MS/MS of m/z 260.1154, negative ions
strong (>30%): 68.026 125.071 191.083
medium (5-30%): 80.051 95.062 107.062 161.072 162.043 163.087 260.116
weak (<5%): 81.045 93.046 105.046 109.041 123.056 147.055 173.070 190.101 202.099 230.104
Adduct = [M-H]-
Candidate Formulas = C12H15N5O2 (+0.4 ppm), C7H15F4N5O (+5.4 ppm), C11H20ClN3O2 (-6.6 ppm); 12 CHNOPSFCl formulas within 10 ppm
Formula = C12H15N5O2
Fragments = 191.083 C10H11N2O2-, 161.072 C9H9N2O-, 125.071 C6H9N2O-, 95.062 C5H7N2-, 68.026 C2H2N3-
Name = 3-methyl-N-[(3R,4S)-4-(1H-1,2,3-triazol-1-yl)oxolan-3-yl]-1H-pyrrole-2-carboxamide
Smiles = Cc1cc[nH]c1C(=O)NC1COCC1n1ccnn1
Instrument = Bruker timsTOF Pro 2
Collision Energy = stepped 20/40/60 eV
Ccs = 158.5
